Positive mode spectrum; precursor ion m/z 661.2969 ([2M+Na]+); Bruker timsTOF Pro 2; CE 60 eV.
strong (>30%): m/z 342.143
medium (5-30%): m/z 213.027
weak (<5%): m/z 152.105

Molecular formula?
C16H21N3O4
Which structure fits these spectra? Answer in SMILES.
CCCC1CN(C(=O)Nc2cc(-c3ccoc3C)on2)CCO1
